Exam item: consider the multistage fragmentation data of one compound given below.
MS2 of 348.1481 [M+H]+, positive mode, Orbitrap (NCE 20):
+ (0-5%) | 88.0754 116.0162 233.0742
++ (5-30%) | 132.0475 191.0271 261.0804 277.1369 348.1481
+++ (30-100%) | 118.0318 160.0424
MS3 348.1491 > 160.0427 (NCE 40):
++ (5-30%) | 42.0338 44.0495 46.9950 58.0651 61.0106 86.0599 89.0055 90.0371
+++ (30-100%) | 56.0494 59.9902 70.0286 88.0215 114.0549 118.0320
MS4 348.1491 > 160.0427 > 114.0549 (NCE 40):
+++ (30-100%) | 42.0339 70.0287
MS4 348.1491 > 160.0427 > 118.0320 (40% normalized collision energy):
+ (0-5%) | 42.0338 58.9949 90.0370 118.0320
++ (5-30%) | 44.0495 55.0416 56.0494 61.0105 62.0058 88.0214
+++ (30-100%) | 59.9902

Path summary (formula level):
C16H22N5O2S+ -(C10H12N4)-> C6H10NO2S+ -(CH2S)-> C5H8NO2+
C16H22N5O2S+ -(C10H12N4)-> C6H10NO2S+ -(C2H2O)-> C4H8NOS+
Which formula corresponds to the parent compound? C16H21N5O2S
Inferred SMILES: CC(C)c1ccc(-n2nnnc2SCC(=O)N2CCOCC2)cc1
